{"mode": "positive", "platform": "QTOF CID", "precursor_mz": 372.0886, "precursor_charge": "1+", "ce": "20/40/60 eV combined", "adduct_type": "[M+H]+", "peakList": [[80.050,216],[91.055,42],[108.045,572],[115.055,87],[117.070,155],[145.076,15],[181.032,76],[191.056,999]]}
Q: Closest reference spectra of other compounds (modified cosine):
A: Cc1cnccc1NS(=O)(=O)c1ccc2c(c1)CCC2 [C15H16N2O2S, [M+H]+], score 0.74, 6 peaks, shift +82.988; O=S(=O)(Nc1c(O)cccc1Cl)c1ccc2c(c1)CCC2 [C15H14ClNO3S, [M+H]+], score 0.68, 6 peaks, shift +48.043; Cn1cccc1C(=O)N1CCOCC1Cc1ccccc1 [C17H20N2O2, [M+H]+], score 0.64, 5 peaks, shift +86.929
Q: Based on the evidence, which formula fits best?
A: C17H16F3NO3S
Q: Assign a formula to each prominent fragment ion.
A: 115.055 C9H7+; 91.055 C7H7+; 80.050 C5H6N+
Q: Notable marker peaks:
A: 91.055 = benzyl/tropylium
Q: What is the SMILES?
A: O=S(=O)(Nc1ccccc1OCC(F)(F)F)c1ccc2c(c1)CCC2
